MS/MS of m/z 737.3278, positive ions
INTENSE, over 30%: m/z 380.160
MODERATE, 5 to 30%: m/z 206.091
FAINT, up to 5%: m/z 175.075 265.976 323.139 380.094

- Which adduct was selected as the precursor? [2M+Na]+
- Top-ranked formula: C19H23N3O4
- Which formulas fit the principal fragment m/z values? 206.091 C8H13N3NaO2+
- How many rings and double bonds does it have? 10
- Proposed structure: COC1CC(c2nnc(C)o2)N(C(=O)c2ccccc2OC2CCC2)C1
- Instrument: Bruker timsTOF Pro 2
- Collision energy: 60 eV
- CCS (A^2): 263.8
